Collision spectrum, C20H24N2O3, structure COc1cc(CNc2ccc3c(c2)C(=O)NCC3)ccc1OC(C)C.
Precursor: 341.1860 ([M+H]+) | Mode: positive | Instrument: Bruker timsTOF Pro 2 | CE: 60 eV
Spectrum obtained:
LARGE: 94.0421 122.0368 137.0607. MEDIUM: 91.0551 103.0550 118.0657 120.0815 175.0876.
CCS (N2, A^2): 183.9
